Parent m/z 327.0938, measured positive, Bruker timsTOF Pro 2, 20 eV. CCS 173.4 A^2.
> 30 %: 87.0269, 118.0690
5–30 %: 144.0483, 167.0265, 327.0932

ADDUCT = [M+H]+
FORMULA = C15H19ClN2O2S
FRAGMENTS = 167.0265 C9H8ClO+, 144.0483 C6H10NOS+, 118.0690 C5H12NS+, 87.0269 C4H7S+
GROUPS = urea, thioether, benzene ring, aryl chloride
SMILES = c12cc(Cl)cc(CNC(=O)N(C)C3CCSC3)c1OCC2
